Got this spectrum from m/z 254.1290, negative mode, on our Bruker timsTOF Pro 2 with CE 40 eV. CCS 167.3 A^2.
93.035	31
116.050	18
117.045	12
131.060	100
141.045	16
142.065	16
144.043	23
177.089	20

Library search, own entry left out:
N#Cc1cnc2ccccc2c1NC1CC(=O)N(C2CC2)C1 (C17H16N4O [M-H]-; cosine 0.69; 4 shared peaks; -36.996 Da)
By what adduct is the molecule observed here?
[M-H]-
Formula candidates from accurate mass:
C8H14FN9 (+2.6 ppm), C15H17N3O (-3.5 ppm), C8H22N3O4P (+5.8 ppm); 10 CHNOPSFCl formulas within 10 ppm
Top-ranked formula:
C15H17N3O
SMILES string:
CC1(C)CC1C(=O)Nc1cnn(-c2ccccc2)c1
